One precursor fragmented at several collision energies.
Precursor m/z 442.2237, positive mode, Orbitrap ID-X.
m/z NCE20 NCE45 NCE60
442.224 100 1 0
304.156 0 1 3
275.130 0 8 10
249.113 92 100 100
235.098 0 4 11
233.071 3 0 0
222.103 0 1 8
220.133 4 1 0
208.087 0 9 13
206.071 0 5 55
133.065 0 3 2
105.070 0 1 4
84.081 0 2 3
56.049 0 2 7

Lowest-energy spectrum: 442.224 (C26H28N5O2+) on top. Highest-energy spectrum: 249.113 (C15H13N4+) on top.
- How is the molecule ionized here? [M+H]+
- Can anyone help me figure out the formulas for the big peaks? 275.130 C17H15N4+; 249.113 C15H13N4+; 235.098 C14H11N4+; 208.087 C13H10N3+; 206.071 C13H8N3+
- Deduce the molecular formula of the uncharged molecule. C26H27N5O2
- SMILES: OC(COc1ccccc1)CN1CCN(c2nc(-c3cccnc3)nc3ccccc23)CC1
